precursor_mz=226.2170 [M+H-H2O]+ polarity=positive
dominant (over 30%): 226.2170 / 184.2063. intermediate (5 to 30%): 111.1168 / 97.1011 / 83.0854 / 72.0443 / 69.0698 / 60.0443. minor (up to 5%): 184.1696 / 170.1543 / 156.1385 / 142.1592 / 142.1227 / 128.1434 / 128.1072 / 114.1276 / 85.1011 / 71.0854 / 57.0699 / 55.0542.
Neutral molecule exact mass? 243.2198
Which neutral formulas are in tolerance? C14H29NO2 (+1.9 ppm)
Which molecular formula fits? C14H29NO2
Q: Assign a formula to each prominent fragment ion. 184.2063 C12H26N+, 97.1011 C7H13+, 72.0443 C3H6NO+, 69.0698 C5H9+, 60.0443 C2H6NO+
Which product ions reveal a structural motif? 57.0699 = butyl cation
Which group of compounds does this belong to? Organic oxygen compounds > Organooxygen compounds > Alcohols and polyols
Structure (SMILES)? CC(=O)NCCCCCCCCCC(C)(C)O
Instrument: Orbitrap ID-X
Which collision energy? NCE 20%
